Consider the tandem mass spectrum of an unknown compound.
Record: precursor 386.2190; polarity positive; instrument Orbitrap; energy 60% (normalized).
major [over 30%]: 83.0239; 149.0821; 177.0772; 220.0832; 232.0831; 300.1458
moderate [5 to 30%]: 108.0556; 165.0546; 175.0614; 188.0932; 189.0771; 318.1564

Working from [M+H]+: M = 386.2190 - 1.0073 = 385.2117 Da.
Candidates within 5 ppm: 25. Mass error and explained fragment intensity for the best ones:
C20H27N5O3 +0.9 ppm, 100%
C20H35NO2S2 +2.1 ppm, 72%
C16H31F3N3O2P +2.9 ppm, 54%
C15H28ClN9O +3.1 ppm, 81%
C14H28N9O2P +3.5 ppm, 70%
Selected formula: C20H27N5O3 (error +0.9 ppm, RDBE 10).
Annotated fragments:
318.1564 C15H20N5O3+, loss of C5H8
300.1458 C15H18N5O2+, loss of C5H10O
232.0831 C10H10N5O2+, loss of C10H18O
220.0832 C9H10N5O2+, loss of C11H18O
188.0932 C9H10N5+, loss of C11H18O3
Annotation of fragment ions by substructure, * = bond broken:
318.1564 *n1c(C)cn2c3c(=O)n(CC(=O)C(C)(C)C)c(=O)n(C)c3nc12
300.1458 *Cn1c(=O)c2c(nc3n(C4CCCC4)c(C)cn23)n(C)c1=O
232.0831 *Cn1c(=O)c2c(nc3n(*)c(C)cn23)n(C)c1=O
220.0832 *n1c(=O)c2c(nc3n(*)c(C)cn23)n(C)c1=O
Hit: 8-cyclopentyl-3-(3,3-dimethyl-2-oxobutyl)-1,7-dimethyl-1H,2H,3H,4H,8H-imidazo[1,2-g]purine-2,4-dione, C20H27N5O3, Cc1cn2c3c(=O)n(CC(=O)C(C)(C)C)c(=O)n(C)c3nc2n1C1CCCC1
